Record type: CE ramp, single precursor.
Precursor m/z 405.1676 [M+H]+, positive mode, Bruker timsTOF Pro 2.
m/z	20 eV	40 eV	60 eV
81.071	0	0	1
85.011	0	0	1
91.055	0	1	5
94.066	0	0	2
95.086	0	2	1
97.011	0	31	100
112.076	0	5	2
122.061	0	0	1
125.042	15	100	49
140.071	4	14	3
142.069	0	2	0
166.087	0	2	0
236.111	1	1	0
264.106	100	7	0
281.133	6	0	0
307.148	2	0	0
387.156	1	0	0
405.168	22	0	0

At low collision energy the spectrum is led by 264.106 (C14H18NO2S+); at high energy, 97.011 (C5H5S+) takes over.
Formula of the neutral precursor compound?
C21H28N2O2S2
What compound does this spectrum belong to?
N1,N2-bis[1-(thiophen-2-yl)propan-2-yl]cyclopentane-1,2-dicarboxamide
Connectivity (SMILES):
CC(Cc1cccs1)NC(=O)C1CCCC1C(=O)NC(C)Cc1cccs1
